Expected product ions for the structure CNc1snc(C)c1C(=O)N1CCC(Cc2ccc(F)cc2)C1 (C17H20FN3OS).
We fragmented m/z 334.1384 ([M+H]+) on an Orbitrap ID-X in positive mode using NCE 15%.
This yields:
MEDIUM (5-30%): 180.118 [C11H15FN+] / 155.027 [C6H7N2OS+]. STRONG (30-100%): 334.138 [C17H21FN3OS+].
